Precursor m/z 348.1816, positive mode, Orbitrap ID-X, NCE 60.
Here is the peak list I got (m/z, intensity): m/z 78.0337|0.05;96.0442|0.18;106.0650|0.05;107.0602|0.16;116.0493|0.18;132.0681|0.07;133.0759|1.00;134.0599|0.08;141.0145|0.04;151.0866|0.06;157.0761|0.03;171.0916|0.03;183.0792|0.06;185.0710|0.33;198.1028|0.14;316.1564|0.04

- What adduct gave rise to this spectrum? [M+H]+
- Formula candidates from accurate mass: C16H26FNO6 (-0.3 ppm), C20H21N5O (-0.8 ppm), C14H26ClF4N3 (-2.3 ppm); 20 CHNOPSFCl formulas within 5 ppm
- MolecularFormula: C20H21N5O
- Looking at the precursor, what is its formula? C20H22N5O+
- Detected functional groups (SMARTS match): amide, benzene ring, pyridine, pyrazole
- Give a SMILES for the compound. CN(C(=O)c1cc(-c2ccccc2)nn1C)C1CN(c2ccccn2)C1
